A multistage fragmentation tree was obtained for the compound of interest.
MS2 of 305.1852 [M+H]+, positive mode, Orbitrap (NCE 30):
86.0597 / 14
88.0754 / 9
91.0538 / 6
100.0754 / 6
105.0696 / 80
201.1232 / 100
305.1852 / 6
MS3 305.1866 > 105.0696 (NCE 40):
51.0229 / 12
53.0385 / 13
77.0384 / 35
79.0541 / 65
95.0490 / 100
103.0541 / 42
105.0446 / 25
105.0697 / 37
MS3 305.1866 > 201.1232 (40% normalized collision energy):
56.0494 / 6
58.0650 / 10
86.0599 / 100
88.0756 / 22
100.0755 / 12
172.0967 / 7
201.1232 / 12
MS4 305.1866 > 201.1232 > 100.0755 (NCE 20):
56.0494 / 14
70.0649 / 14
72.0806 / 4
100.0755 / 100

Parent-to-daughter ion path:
C17H25N2O3+ -(C9H16N2O3)-> C8H9+
C17H25N2O3+ -(C8H8)-> C9H17N2O3+ -(C4H7NO2)-> C5H10NO+
formula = C17H24N2O3
smiles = CC(c1ccccc1)N1CCOC(C(=O)N2CCOCC2)C1
name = 2-(morpholine-4-carbonyl)-4-(1-phenylethyl)morpholine
